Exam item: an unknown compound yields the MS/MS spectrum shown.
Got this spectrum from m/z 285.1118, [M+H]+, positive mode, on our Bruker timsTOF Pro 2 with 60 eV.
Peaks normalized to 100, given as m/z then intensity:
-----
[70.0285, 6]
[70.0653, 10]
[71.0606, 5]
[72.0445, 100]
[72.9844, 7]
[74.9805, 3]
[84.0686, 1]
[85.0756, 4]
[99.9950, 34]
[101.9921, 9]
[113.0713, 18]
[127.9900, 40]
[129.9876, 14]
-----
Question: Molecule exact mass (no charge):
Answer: 284.1040
Question: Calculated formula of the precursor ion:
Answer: C12H18ClN4O2+
Question: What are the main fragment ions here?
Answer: 127.9900 C5H3ClNO+, 113.0713 C5H9N2O+, 99.9950 C4H3ClN+, 72.0445 C3H6NO+, 70.0653 C4H8N+
Question: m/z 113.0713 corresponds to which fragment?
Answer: C5H9N2O+
Question: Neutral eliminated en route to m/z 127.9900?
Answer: C7H15N3O
Question: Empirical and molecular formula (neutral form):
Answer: C12H17ClN4O2
Question: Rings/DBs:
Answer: 6
Question: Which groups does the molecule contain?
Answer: amide; urea; piperazine; aryl chloride
Question: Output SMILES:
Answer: c1(Cl)c[nH]c(C(=O)N2CCN(C(=O)N(C)C)CC2)c1
